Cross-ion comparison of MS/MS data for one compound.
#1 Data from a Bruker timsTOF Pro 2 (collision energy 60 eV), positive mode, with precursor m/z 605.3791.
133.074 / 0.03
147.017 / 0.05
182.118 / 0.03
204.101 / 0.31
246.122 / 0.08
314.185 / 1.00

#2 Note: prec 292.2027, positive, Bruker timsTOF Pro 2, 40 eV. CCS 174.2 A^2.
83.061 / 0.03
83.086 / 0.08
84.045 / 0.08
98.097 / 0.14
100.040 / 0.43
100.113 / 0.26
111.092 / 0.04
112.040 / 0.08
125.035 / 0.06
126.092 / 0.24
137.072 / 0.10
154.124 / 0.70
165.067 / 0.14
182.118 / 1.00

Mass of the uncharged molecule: 291.1949 from 605.3791 as [2M+Na]+, 291.1954 from 292.2027 as [M+H]+.
formula	C16H25N3O2
fragments	from the [M+H]+ precursor, 165.067 C8H9N2O2+; 154.124 C9H16NO+; 126.092 C7H12NO+; 100.113 C6H14N+; 98.097 C6H12N+
smiles	C1CCCCCN1C(=O)CCc1nc(C2CCCC2)no1
